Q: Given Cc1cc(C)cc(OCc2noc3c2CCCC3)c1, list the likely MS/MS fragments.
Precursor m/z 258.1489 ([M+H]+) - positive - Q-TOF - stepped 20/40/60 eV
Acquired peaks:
mz,intensity,formula
135.0812,100,C9H11O+
258.1499,97,C16H20NO2+
136.0767,94,C8H10NO+
77.0388,34,C6H5+
79.0547,34,C6H7+
230.1549,30,C15H20NO+
91.0548,27,C7H7+
243.1263,25,C15H17NO2+
121.0653,17,C8H9O+
81.0706,17,C6H9+
108.0815,17,C7H10N+
213.1281,13,
228.1021,12,C14H14NO2+
80.0512,11,C5H6N+
148.0761,8,
Ion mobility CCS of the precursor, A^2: 167.0
